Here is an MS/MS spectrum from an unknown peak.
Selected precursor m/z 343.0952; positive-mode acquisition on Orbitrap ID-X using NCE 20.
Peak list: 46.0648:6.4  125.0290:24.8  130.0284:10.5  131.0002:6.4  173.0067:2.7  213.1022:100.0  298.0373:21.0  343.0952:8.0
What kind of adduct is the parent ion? [M+H]+. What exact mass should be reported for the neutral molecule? 342.0884. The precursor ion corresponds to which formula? C17H16ClN4O2+. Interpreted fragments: 298.0373 C15H9ClN3O2+; 213.1022 C13H13N2O+; 131.0002 C4H4ClN2O+; 130.0284 C8H4NO+. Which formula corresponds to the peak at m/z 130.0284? C8H4NO+. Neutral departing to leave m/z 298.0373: C2H7N. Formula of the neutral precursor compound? C17H15ClN4O2. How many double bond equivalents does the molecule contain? 12. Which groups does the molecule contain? amide; nitrile; benzene ring; piperidine; pyrimidine; aryl chloride. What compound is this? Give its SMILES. N#Cc1cccc(C(=O)N2CCC(Oc3ncc(Cl)cn3)CC2)c1.
